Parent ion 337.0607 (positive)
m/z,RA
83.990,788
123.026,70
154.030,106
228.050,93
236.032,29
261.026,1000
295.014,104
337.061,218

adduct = [M+H]+
neutral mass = 336.0544
formula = C16H11F3N2OS
groups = ketone; benzene ring; pyridine; thiophene; trifluoromethyl
smiles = Cc1cc(C(F)(F)F)nc2sc(C(=O)c3ccccc3)c(N)c12
instrument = Orbitrap ID-X
collision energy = NCE 30
